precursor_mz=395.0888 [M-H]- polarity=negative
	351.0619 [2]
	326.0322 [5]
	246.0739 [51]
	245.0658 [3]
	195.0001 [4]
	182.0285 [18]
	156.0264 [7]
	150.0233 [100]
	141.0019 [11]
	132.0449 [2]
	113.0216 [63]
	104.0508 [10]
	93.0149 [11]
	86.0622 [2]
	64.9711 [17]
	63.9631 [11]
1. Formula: C18H18F2N2O4S
2. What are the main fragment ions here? 246.0739 C14H10F2NO-; 150.0233 C4H8NO3S-; 113.0216 C6H3F2-
3. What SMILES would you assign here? C1COCCN1S(=O)(=O)c1ccccc1CNC(=O)c1cc(F)cc(F)c1
4. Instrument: Bruker timsTOF Pro 2
5. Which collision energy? 40 eV
6. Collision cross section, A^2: 185.8
